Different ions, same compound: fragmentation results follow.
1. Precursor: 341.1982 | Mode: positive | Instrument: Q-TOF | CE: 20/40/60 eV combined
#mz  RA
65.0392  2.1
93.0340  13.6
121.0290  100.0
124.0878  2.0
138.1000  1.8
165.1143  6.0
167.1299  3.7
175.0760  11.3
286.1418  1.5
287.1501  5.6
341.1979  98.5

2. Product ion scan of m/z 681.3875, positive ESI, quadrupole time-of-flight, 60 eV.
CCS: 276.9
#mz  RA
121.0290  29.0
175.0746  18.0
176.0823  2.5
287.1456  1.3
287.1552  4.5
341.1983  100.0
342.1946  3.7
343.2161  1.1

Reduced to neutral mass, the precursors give 340.1909 from 341.1982 as [M+H]+; 340.1901 from 681.3875 as [2M+H]+.
Elemental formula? C19H24N4O2
Which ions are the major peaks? from the [M+H]+ precursor, 287.1501 C15H19N4O2+, 175.0760 C11H11O2+, 165.1143 C8H13N4+, 121.0290 C7H5O2+, 93.0340 C6H5O+
Please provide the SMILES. CC(C)c1nnc2n1CCN(C(=O)c1ccc(OCC3CC3)cc1)C2
Proposed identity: 7-[4-(cyclopropylmethoxy)benzoyl]-3-(propan-2-yl)-5H,6H,7H,8H-[1,2,4]triazolo[4,3-a]pyrazine
